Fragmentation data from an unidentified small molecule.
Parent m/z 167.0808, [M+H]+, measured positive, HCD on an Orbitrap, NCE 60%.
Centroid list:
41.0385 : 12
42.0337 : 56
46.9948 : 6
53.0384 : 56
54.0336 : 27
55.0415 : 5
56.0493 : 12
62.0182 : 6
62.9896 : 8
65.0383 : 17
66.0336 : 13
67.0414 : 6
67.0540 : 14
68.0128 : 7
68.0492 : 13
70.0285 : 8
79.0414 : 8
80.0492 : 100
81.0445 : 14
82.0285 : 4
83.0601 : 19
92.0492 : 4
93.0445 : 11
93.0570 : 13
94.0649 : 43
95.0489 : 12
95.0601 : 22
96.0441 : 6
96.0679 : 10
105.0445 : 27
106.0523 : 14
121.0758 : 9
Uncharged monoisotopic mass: 166.0742
Ion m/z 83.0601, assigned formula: C4H7N2+
Predicted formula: C8H10N2O2
Identify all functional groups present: carboxylic acid; pyrazole
Deduced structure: Cn1cc(C(=O)O)c(C2CC2)n1
Compound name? 3-cyclopropyl-1-methyl-1H-pyrazole-4-carboxylic acid
